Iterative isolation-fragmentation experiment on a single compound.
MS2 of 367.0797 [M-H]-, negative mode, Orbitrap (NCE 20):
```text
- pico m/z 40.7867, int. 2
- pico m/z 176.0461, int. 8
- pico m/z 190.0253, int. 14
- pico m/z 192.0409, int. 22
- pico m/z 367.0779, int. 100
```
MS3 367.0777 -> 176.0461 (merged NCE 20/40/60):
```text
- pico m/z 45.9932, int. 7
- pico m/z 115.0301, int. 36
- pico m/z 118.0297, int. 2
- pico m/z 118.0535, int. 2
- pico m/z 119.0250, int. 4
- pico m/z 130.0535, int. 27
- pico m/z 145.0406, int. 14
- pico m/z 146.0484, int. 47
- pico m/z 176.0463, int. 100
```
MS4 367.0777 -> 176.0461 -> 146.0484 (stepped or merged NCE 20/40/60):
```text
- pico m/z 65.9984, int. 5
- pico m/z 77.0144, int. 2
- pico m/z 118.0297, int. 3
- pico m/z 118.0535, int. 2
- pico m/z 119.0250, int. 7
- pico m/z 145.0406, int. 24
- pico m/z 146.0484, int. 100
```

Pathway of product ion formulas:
C16H11N6O5- -(C8H5N3O3)-> C8H6N3O2- -(NO)-> C8H6N2O-
formula	C16H12N6O5
class	Benzimidazoles
smiles	O=[N+]([O-])c1ccc2nc(COCc3nc4ccc([N+](=O)[O-])cc4[nH]3)[nH]c2c1
